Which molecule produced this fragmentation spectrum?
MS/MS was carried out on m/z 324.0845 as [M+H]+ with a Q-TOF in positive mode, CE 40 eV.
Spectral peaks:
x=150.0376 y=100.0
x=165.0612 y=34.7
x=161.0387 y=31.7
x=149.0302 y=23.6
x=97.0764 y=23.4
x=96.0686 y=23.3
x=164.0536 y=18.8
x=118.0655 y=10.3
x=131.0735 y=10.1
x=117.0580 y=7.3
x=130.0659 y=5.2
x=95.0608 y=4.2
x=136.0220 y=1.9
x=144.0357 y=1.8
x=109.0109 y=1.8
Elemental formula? C14H17N3O2S2. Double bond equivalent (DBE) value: 8. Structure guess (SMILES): Cc1n[nH]c(C)c1S(=O)(=O)N1c2ccccc2SCC1C.
